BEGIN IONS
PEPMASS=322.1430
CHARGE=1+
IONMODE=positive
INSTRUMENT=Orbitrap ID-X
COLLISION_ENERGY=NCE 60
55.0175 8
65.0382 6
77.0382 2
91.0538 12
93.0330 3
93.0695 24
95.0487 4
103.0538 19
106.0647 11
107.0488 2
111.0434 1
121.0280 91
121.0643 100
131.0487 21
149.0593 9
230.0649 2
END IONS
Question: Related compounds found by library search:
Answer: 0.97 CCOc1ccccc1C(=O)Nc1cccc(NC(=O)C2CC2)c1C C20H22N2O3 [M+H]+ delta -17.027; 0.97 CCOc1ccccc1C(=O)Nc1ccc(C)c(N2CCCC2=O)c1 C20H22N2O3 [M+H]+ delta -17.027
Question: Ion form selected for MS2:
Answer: [M+H-H2O]+
Question: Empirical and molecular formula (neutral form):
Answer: C20H21NO4
Question: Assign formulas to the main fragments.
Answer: 121.0643 C8H9O+; 121.0280 C7H5O2+; 93.0695 C7H9+
Question: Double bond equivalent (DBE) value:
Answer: 11
Question: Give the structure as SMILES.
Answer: CCOc1ccccc1C(=O)NCC(C)(O)c1cc2ccccc2o1
